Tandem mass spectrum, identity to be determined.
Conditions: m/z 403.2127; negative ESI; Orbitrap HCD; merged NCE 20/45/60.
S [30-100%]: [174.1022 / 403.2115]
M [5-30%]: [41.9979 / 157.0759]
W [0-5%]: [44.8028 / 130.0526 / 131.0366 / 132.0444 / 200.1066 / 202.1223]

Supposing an [M-H]- ion, M works out to 403.2127 + 1.0073 = 404.2200 Da.
Exam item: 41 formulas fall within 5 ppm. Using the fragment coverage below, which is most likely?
C19H28F4N4O +0.1 ppm, 99%
C17H25FN10O +0.7 ppm, 99%
C24H28N4O2 -3.1 ppm, 99%
Parsimony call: C24H28N4O2 (-3.1 ppm, RDBE 13) beats C19H28F4N4O, which covers the fragments equally but needs more heteroatom kinds.
Product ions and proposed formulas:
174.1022 C10H12N3-, loss of C14H15NO2
157.0759 C10H9N2-, loss of C14H18N2O2
132.0444 C8H6NO-, loss of C16H21N3O
130.0526 C8H6N2-, loss of C16H21N2O2
41.9979 CNO-, loss of C23H27N3O; cyanate
These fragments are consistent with N-[3-(1H-benzimidazol-2-yl)propyl]-4-methyl-2-(1-oxo-1,3-dihydro-2H-isoindol-2-yl)pentanamide, C24H28N4O2 (CC(C)CC(C(=O)NCCCc1nc2ccccc2[nH]1)N1Cc2ccccc2C1=O).
